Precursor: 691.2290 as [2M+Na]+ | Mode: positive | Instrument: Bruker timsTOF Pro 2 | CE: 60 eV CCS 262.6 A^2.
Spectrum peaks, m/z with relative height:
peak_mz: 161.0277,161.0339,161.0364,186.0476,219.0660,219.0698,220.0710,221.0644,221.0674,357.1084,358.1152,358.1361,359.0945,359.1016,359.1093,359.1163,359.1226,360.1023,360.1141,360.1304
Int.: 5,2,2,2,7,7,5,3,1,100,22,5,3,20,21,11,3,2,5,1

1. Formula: C16H19ClN4O2
2. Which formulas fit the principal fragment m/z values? 219.0660 C10H13ClN2Na+
3. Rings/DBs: 9
4. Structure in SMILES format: Cc1cc(CNC(=O)N2CCN(c3ccccc3Cl)CC2)on1
